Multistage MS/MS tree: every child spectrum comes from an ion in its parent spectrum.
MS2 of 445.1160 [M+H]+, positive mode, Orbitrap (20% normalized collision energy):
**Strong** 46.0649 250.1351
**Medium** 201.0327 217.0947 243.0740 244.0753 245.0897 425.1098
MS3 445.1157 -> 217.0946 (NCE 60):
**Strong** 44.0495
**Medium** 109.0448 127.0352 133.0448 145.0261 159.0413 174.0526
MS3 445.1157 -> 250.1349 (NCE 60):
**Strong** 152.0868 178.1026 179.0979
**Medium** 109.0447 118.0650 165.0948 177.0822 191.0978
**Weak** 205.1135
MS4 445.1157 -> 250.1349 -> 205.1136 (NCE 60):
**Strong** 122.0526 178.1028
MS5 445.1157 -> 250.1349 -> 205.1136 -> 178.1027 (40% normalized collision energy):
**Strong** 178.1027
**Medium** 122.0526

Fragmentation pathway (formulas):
C18H20F3N4O4S+ -(C8H8N2O4S)-> C10H12F3N2+
1. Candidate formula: C18H19F3N4O4S
2. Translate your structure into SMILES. CN(C)S(=O)(=O)c1c[nH]c(C(=O)N2CCNC(=O)C2c2ccc(C(F)(F)F)cc2)c1
